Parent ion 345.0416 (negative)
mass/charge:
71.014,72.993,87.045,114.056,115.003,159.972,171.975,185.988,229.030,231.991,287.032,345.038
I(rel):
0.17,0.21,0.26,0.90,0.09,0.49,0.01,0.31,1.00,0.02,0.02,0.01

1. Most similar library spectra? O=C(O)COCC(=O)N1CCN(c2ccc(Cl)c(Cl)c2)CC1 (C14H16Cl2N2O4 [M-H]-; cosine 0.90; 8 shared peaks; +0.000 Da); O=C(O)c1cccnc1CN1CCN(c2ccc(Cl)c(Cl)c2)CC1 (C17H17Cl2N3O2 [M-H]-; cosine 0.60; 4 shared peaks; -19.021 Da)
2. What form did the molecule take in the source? [M-H]-
3. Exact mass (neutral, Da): 346.0487
4. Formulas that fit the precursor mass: C14H16Cl2N2O4 (+0.5 ppm), C9H13ClF2N4O6 (-0.8 ppm), C13H19Cl2F2O2P (+6.1 ppm), C13H13ClF2N4OS (+6.4 ppm), C11H15ClF3N2O3P (+8.0 ppm); 124 CHNOPSFCl formulas within 10 ppm
5. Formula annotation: C14H16Cl2N2O4
6. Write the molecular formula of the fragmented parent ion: C14H15Cl2N2O4-
7. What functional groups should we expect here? carboxylic acid; amide; aniline nitrogen; benzene ring; piperazine; aryl chloride
8. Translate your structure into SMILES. O=C(O)COCC(=O)N1CCN(c2ccc(Cl)cc2Cl)CC1
9. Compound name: 2-{2-[4-(2,4-dichlorophenyl)piperazin-1-yl]-2-oxoethoxy}acetic acid
10. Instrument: Bruker timsTOF Pro 2
11. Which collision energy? 40 eV
12. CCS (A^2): 183.1
